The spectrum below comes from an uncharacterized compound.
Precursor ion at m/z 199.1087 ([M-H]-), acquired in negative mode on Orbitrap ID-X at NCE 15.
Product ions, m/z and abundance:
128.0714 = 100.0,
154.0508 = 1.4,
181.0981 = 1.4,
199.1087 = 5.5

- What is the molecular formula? C9H16N2O3
- What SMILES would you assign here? CCNC(=O)NC1(C(=O)O)CCCC1
